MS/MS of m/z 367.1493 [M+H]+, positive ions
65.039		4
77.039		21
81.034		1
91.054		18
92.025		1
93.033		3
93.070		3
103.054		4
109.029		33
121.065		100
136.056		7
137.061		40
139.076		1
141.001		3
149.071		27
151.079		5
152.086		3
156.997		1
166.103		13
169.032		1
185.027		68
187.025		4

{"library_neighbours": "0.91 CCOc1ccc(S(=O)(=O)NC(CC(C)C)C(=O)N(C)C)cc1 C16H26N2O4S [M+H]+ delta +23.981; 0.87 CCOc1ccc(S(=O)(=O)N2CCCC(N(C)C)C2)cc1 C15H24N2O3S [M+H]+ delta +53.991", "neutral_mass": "366.1413", "formula": "C18H23FN2O3S", "fragments": "185.027 C8H9O3S+; 166.103 C10H13FN+; 136.056 C8H7FN+; 121.065 C8H9O+; 103.054 C8H7+; 91.054 C7H7+; 77.039 C6H5+; 65.039 C5H5+", "diagnostic_ions": "91.054 = benzyl/tropylium; 77.039 = phenyl", "smiles": "CCOc1ccc(S(=O)(=O)NCC(c2cccc(F)c2)N(C)C)cc1", "instrument": "Bruker timsTOF Pro 2", "collision_energy": "40 eV", "ccs": "188.5"}
